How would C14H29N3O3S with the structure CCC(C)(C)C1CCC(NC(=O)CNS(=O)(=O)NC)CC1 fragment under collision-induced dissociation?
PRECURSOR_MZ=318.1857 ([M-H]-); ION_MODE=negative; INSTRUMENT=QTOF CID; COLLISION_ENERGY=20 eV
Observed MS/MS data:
93.9964  75 CH4NO2S-
223.1807  15 C13H23N2O-
225.1937  5 C13H25N2O-
287.1438  26 C13H23N2O3S-
318.1838  100 C14H28N3O3S-
